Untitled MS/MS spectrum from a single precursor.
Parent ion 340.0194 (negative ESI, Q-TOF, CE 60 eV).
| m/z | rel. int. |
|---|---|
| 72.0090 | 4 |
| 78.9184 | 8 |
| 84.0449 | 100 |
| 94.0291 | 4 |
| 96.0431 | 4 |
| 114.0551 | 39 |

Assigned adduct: [M-H]-. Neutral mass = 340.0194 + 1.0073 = 341.0267 Da.
Allowing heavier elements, C14H16BrNO4 fits at +1.2 ppm (RDBE 7).
Annotated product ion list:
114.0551 C5H8NO2-, loss of C9H7BrO2
94.0291 C5H4NO-, loss of C9H11BrO3
84.0449 C4H6NO-, loss of C10H9BrO3
78.9184 Br-, loss of C14H15NO4; bromide
72.0090 C2H2NO2-, loss of C12H13BrO2
Substructures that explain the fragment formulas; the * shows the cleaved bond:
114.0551 *NC(=O)C1CCCO1
Answer: C14H16BrNO4, O=C(O)CC(NC(=O)C1CCCO1)c1cccc(Br)c1
